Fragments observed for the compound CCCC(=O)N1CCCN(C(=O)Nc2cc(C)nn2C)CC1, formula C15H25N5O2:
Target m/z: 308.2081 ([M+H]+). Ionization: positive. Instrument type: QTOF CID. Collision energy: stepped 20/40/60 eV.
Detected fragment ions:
strong (>30%): 138.0670 171.1500
medium (5-30%): 101.1077 110.0717 308.2086
weak (<5%): 69.0449 128.1075
